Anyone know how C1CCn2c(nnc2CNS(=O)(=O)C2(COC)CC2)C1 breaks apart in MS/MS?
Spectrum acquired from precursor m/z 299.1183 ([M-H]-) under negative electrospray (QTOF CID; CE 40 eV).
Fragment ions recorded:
122.071=100 C6H8N3-
215.061=69 C7H11N4O2S-
158.073=18
145.039=14
197.051=13 C7H9N4OS-
161.081=10
CCS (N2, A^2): 175.7
